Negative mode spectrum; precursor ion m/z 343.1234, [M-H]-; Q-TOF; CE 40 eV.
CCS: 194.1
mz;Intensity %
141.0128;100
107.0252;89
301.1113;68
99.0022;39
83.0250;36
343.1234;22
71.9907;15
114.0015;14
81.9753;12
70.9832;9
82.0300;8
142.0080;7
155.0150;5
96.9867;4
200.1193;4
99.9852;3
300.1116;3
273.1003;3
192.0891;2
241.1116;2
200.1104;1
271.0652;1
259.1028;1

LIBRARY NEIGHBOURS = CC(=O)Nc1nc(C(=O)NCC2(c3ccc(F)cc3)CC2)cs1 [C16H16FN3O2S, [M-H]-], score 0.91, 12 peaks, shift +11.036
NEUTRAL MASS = 344.1307
FORMULA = C17H20N4O2S
PRECURSOR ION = C17H19N4O2S-
FRAGMENTS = 301.1113 C15H17N4OS-; 142.0080 C4H4N3OS-; 141.0128 C5H5N2OS-; 114.0015 C4H4NOS-; 99.0022 C3H3N2S-; 96.9867 C3HN2S-; 82.0300 C4H4NO-; 81.9753 C3NS-
SMILES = N(C(C)=O)c1nc(C(=O)NCC2CCN(c3ccccc3)C2)cs1
NAME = 2-acetamido-N-[(1-phenylpyrrolidin-3-yl)methyl]-1,3-thiazole-4-carboxamide
